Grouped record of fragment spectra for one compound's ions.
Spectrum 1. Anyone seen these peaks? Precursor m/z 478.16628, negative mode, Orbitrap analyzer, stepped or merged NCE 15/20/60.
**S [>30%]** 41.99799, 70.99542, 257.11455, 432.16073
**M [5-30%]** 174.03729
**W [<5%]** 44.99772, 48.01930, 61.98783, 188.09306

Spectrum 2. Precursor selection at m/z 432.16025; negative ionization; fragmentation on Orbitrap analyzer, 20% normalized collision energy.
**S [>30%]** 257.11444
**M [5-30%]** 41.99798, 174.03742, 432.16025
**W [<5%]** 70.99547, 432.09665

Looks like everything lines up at 433.1681 from 478.16628 as [M+HCOO]-, 433.1675 from 432.16025 as [M-H]- neutral.
Chemical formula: C22H23N7OS. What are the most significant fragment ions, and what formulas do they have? from the [M+HCOO]- precursor, 432.16073 C22H22N7OS-; 257.11455 C12H13N6O-; 41.99799 CNO-. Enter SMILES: c1cccc(-c2nc(C)c(C(=O)NCCNc3cc(-n4nc(C)cc4C)ncn3)s2)c1.
